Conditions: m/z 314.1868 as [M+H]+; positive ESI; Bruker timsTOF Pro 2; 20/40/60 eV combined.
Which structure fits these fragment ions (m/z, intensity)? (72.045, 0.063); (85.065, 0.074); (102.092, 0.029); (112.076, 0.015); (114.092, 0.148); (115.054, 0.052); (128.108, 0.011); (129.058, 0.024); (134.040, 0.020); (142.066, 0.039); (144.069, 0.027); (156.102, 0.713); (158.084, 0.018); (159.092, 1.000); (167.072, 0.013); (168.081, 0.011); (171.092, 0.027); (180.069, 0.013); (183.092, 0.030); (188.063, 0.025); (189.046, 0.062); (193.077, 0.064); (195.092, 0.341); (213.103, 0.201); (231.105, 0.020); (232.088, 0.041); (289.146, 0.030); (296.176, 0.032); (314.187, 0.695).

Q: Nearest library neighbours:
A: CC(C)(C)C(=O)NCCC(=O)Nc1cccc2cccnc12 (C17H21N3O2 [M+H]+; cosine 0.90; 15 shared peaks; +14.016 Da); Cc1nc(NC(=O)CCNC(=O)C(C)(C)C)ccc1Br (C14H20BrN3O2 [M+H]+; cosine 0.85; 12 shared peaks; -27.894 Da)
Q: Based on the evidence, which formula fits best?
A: C18H23N3O2
Q: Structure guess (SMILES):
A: Cc1ccc2cccc(NC(=O)CCNC(=O)C(C)(C)C)c2n1
